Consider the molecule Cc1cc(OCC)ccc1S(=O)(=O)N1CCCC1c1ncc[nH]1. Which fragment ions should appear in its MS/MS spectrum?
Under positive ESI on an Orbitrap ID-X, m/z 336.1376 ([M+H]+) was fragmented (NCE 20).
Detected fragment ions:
336.1378  1.00 = C16H22N3O3S+, 268.1004  0.09 = C13H18NO3S+, 267.0795  0.07, 205.1462  0.07, 200.0484  0.05 = C7H10N3O2S+, 199.0420  0.15 = C9H11O3S+, 163.0991  0.04, 132.0806  0.04, 112.0211  0.03, 109.0518  0.03, 107.0599  0.03 = C6H7N2+, 69.0443  0.06 = C3H5N2+
